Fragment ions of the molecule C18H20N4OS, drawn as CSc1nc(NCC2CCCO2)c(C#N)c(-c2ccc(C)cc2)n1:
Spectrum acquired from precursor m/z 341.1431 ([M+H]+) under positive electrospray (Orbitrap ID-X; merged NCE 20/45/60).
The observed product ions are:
picco 43.0176: 130 = C2H3O+, picco 55.0539: 32 = C4H7+, picco 57.0695: 91 = C4H9+, picco 67.0538: 186 = C5H7+, picco 85.0643: 187 = C5H9O+, picco 118.0646: 62, picco 140.0490: 32, picco 167.0600: 52, picco 184.0864: 57, picco 185.0706: 65, picco 209.0818: 147 = C12H9N4+, picco 241.0539: 40 = C12H9N4S+, picco 257.0852: 876 = C13H13N4S+, picco 269.0852: 124 = C14H13N4S+, picco 295.1017: 24 = C16H15N4S+, picco 341.1429: 1000 = C18H21N4OS+
